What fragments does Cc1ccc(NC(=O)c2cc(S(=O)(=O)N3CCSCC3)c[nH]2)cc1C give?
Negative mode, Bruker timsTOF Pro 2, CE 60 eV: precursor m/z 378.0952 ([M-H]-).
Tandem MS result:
mz = [228.090, 212.094, 211.088, 183.092, 148.077, 128.989, 81.022, 65.027, 64.019];
intensity = [158, 999, 369, 254, 171, 345, 238, 20, 38];
assignment = ["", "C13H12N2O-", "C13H11N2O-", "C12H11N2-", "C9H10NO-", "C4H3NO2S-", "", "C4H3N-", "C4H2N-"]
